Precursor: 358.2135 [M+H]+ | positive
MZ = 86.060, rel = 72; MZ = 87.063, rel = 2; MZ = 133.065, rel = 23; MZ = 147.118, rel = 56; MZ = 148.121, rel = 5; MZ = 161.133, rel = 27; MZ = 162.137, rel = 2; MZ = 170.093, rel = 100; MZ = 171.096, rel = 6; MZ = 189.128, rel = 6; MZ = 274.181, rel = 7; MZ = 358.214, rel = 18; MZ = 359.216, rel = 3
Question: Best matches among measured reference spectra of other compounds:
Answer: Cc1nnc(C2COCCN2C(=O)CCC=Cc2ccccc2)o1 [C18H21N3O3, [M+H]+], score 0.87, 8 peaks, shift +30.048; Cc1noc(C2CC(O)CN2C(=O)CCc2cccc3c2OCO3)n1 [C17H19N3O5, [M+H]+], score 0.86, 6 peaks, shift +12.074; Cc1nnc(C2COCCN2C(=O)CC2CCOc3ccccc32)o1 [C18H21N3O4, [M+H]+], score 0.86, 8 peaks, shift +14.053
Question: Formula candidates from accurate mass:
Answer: C17H34ClF2NS (-1.8 ppm), C19H32ClNO3 (-2.4 ppm), C20H27N3O3 (+2.7 ppm), C18H26F3N3O (+9.6 ppm); 41 CHNOPSFCl formulas within 10 ppm
Question: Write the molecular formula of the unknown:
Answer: C20H27N3O3
Question: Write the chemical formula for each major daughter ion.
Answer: 170.093 C7H12N3O2+, 147.118 C11H15+, 86.060 C4H8NO+
Question: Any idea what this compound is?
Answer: 1-[3-(3-methyl-1,2,4-oxadiazol-5-yl)morpholin-4-yl]-3-[4-(2-methylpropyl)phenyl]propan-1-one
Question: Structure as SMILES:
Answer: Cc1noc(C2COCCN2C(=O)CCc2ccc(CC(C)C)cc2)n1
Question: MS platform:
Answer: Bruker timsTOF Pro 2
Question: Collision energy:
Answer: 20 eV
Question: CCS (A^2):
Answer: 186.2
